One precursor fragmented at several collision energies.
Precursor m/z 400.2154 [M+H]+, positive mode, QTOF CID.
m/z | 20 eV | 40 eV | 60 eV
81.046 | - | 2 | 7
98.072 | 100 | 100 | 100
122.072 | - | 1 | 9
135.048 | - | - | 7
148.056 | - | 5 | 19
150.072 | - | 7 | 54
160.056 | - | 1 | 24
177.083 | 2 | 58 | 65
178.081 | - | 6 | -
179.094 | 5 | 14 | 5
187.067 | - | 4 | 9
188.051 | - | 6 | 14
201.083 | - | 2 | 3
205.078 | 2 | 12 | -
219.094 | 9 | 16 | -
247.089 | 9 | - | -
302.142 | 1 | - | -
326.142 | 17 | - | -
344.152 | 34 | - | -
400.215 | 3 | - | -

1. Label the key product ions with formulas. 344.152 C17H19FN5O2+, 326.142 C17H17FN5O+, 219.094 C12H12FN2O+, 205.078 C11H10FN2O+, 188.051 C11H7FNO+, 177.083 C10H10FN2+, 160.056 C10H7FN+, 150.072 C9H9FN+
2. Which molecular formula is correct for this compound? C21H26FN5O2
3. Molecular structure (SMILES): CC(=O)NC(Cc1c[nH]c2cc(F)ccc12)C(=O)Nc1cc(C)nn1C(C)(C)C
